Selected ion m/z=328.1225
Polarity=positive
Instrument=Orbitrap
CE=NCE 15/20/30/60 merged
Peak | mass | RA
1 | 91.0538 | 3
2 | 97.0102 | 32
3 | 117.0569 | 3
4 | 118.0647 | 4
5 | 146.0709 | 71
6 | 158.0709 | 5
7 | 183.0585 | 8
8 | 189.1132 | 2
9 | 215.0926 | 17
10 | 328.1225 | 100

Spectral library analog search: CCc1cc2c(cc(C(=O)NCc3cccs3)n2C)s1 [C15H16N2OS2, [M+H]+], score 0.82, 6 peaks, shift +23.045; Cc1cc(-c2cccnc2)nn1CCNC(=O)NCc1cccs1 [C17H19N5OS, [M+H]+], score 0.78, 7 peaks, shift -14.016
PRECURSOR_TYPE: [M+H]+
Which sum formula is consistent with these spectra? C16H17N5OS
Major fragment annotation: 215.0926 C11H11N4O+, 146.0709 C8H8N3+, 97.0102 C5H5S+
Inferred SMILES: O=C(NCCn1cc(-c2ccncc2)cn1)NCc1cccs1
